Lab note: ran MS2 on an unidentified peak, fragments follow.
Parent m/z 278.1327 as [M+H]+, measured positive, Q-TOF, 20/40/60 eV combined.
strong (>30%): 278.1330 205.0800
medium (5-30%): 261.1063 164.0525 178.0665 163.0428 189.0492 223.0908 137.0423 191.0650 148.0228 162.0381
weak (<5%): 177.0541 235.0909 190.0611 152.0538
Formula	C14H19N3OS
Smiles	Cc1cc(C)c2nc(N3CCOC(CN)C3)sc2c1
